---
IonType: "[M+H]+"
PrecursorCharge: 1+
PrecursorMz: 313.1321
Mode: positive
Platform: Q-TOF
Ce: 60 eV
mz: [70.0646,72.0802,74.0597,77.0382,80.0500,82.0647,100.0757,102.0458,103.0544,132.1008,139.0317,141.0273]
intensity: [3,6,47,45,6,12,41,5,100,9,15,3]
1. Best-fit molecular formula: C15H21ClN2O3
2. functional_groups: methoxy, urea, benzene ring, morpholine, aryl chloride
3. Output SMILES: C1C(COC)OCCN1C(=O)NCCc1ccccc1Cl
